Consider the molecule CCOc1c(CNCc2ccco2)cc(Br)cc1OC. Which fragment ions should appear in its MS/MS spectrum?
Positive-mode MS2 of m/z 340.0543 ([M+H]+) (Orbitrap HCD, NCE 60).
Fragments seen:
[53.0383,14] [81.0331,100] [90.0460,2] [108.0565,24] [134.0723,5] [135.0437,4] [136.0515,26] [149.0594,7] [168.9646,3] [212.9547,18] [213.9625,25] [214.9703,4]
